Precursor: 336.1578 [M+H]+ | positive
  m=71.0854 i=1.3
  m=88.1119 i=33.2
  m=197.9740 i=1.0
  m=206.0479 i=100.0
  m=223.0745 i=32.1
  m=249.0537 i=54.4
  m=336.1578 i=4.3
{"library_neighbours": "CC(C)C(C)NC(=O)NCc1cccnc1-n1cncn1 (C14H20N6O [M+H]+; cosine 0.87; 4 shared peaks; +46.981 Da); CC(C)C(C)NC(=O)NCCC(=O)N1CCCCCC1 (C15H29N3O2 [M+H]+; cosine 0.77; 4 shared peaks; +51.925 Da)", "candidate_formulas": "C15H26ClNO5 (+1.7 ppm), C16H22ClN5O (-2.3 ppm), C13H25N3O5S (-2.9 ppm), C17H25N3S2 (+4.6 ppm); 23 CHNOPSFCl formulas within 5 ppm", "formula": "C16H22ClN5O", "smiles": "Cc1ccc(CNC(=O)NCC(C)(C)C)c(-n2cc(Cl)cn2)n1", "instrument": "Orbitrap ID-X", "collision_energy": "NCE 20"}
